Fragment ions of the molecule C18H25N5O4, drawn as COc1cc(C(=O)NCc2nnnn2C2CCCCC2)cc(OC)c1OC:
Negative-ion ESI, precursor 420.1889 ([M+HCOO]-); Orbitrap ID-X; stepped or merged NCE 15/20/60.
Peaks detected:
| m/z | rel. int. |
|---|---|
| 42.0094 | 16 |
| 44.9977 | 6 |
| 123.0925 | 53 |
| 210.0770 | 3 |
| 374.1829 | 100 |
